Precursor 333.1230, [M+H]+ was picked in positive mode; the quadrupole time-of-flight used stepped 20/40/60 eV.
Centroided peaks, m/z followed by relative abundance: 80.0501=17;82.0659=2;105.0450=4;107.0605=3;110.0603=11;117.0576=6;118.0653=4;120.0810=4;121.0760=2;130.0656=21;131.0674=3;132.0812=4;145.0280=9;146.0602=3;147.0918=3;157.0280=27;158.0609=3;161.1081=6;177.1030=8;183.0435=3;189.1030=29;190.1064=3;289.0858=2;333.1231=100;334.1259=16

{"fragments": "189.1030 C11H13N2O+; 177.1030 C10H13N2O+; 157.0280 C5H6ClN4+; 145.0280 C4H6ClN4+; 130.0656 C9H8N+; 117.0576 C8H7N+; 110.0603 C6H8NO+; 80.0501 C5H6N+", "formula": "C15H17ClN6O", "smiles": "CN1C(=O)CC(CNc2ncnc(N)c2Cl)C1c1ccncc1"}
